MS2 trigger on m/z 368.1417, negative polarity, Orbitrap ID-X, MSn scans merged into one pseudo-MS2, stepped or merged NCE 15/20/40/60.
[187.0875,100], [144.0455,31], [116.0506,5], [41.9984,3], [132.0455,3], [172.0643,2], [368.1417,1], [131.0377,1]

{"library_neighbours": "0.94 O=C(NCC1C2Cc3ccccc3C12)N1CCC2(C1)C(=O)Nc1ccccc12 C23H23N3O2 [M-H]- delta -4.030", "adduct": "[M-H]-", "neutral_mass": "369.1489", "formula": "C20H20FN3O3", "fragments": "187.0875 C11H11N2O-, 144.0455 C9H6NO-, 116.0506 C8H6N-, 41.9984 CNO-", "groups": "lactam, methoxy, urea, benzene ring, pyrrolidine, aryl fluoride", "smiles": "O(C)c1cc(F)cc(CNC(=O)N2CCC3(C2)C(=O)Nc2ccccc23)c1"}
